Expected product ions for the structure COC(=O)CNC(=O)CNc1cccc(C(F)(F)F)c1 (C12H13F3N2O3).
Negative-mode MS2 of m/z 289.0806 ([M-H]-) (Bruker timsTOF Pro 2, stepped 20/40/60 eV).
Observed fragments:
{[84.009,3]|[120.026,12]|[160.038,100]|[257.055,36]}
